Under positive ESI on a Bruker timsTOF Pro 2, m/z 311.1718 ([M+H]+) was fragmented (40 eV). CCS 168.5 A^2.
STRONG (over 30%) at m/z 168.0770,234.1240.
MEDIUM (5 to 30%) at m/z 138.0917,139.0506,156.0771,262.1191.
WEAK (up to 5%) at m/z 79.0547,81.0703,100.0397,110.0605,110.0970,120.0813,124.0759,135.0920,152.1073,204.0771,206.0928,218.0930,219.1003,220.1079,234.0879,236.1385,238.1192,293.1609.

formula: C14H22N4O4
groups: amide, alcohol, methoxy, aniline nitrogen, piperidine, pyrimidine
smiles: C(=O)(CC1(O)CCCN(c2nc(OC)cc(OC)n2)C1)NC
